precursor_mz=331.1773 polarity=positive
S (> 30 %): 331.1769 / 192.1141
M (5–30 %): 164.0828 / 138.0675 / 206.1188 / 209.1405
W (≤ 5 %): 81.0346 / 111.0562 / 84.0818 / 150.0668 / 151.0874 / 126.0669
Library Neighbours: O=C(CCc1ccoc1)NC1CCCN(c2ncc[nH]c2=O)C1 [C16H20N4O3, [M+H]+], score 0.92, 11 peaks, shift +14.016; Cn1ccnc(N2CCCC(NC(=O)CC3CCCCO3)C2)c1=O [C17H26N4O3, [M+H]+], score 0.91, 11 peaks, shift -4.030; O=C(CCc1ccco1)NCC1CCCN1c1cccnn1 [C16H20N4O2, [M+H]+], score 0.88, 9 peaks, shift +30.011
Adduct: [M+H]+
Neutral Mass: 330.1692
Candidate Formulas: C15H27N2O4P (-2.5 ppm), C17H22N4O3 (+2.5 ppm), C11H27ClN4O5 (+9.2 ppm); 39 CHNOPSFCl formulas within 10 ppm
Formula: C17H22N4O3
Precursor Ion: C17H23N4O3+
Fragments: 209.1405 C10H17N4O+, 206.1188 C12H16NO2+, 192.1141 C10H14N3O+, 164.0828 C8H10N3O+, 138.0675 C6H8N3O+, 111.0562 C5H7N2O+, 84.0818 C5H10N+, 81.0346 C5H5O+
Smiles: Cn1ccnc(N2CCCC(NC(=O)CCc3ccoc3)C2)c1=O
Name: 3-(furan-3-yl)-N-[1-(4-methyl-3-oxo-3,4-dihydropyrazin-2-yl)piperidin-3-yl]propanamide
Instrument: Bruker timsTOF Pro 2
Collision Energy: stepped 20/40/60 eV
Ccs: 173.5
